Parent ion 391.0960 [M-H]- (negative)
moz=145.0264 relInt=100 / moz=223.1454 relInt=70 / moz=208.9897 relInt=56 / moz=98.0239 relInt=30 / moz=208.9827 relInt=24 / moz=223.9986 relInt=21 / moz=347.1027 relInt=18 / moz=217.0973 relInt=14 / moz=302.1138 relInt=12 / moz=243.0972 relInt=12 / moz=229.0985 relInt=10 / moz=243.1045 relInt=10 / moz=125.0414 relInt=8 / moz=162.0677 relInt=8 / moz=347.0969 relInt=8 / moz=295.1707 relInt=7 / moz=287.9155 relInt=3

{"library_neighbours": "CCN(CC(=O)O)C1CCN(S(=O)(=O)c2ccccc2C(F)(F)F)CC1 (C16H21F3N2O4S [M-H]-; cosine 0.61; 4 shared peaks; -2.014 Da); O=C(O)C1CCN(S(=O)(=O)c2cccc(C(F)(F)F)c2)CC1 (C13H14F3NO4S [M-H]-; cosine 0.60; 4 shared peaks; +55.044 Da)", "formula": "C16H19F3N2O4S", "precursor_ion": "C16H18F3N2O4S-", "groups": "carboxylic acid, tertiary amine, sulfonamide, benzene ring, piperazine, trifluoromethyl", "smiles": "O=C(O)C(C1CC1)N1CCN(S(=O)(=O)c2cccc(C(F)(F)F)c2)CC1", "instrument": "Bruker timsTOF Pro 2", "collision_energy": "40 eV", "ccs": "190.0"}
